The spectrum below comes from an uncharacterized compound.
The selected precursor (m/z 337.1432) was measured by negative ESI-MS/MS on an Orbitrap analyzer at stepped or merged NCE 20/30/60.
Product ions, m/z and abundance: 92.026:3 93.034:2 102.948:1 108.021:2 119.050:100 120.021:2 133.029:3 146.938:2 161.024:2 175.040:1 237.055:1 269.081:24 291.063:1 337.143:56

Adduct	[M-H]-
Neutral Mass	338.1518
Precursor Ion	C21H21O4-
Fragments	269.081 C16H13O4-, 119.050 C8H7O-
Neutral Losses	C5H8 (isoprene (C5H8)) to 269.081
Formula	C21H22O4
Rdbe	11
Class	Flavans
Np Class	Shikimates and Phenylpropanoids / Flavonoids
Groups	ketone, phenol, methoxy, benzene ring, prenyl
Smiles	c1c(OC)c(CC=C(C)C)cc2c1OC(c1ccc(O)cc1)CC2=O
Name	Bavachinin
